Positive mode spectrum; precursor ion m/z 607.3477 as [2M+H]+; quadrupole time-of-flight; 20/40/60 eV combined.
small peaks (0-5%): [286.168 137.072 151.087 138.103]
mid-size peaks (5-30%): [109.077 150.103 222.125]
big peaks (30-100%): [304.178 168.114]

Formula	C15H21N5O2
Precursor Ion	C30H43N10O4+
Fragments	304.178 C15H22N5O2+, 286.168 C15H20N5O+, 222.125 C11H16N3O2+, 168.114 C8H14N3O+, 150.103 C8H12N3+, 109.077 C6H9N2+
Smiles	Cc1n[nH]c(C)c1CC(=O)NC1CCOC1c1cnn(C)c1
Name	2-(3,5-dimethyl-1H-pyrazol-4-yl)-N-[(2R,3S)-2-(1-methyl-1H-pyrazol-4-yl)oxolan-3-yl]acetamide
